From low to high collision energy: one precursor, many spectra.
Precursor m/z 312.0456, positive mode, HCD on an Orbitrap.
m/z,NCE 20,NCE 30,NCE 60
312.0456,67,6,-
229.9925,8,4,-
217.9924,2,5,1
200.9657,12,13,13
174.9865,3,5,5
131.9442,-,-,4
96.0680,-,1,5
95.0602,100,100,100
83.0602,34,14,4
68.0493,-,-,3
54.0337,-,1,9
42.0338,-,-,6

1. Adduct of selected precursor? [M+H]+
2. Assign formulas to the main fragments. 200.9657 C6H6BrN2O+; 95.0602 C5H7N2+; 83.0602 C4H7N2+
3. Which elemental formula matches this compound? C11H14BrN5O
4. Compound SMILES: Cc1nn(C)c(C(=O)NCc2cnn(C)c2)c1Br
5. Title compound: 4-bromo-1,3-dimethyl-N-[(1-methyl-1H-pyrazol-4-yl)methyl]-1H-pyrazole-5-carboxamide
